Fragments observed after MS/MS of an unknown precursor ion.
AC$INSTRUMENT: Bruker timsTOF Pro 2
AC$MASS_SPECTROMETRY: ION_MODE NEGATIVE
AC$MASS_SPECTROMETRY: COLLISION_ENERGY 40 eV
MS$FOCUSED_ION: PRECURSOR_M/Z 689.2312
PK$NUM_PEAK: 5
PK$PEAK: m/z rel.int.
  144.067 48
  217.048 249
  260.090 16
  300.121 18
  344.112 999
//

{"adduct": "[2M-H]-", "neutral_mass": "345.1188", "precursor_ion": "C32H35F6N2O8-", "fragments": "344.112 C16H17F3NO4-; 144.067 C6H10NO3-", "formula": "C16H18F3NO4", "rdbe": "7", "groups": "carboxylic acid; amide; benzene ring; morpholine; trifluoromethyl", "smiles": "O=C(O)CC1CN(C(=O)CCc2ccc(C(F)(F)F)cc2)CCO1"}
